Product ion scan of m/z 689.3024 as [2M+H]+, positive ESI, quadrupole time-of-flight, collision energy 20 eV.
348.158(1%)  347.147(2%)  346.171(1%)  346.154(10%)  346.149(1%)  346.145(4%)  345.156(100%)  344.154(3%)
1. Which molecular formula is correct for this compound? C17H20N4O4
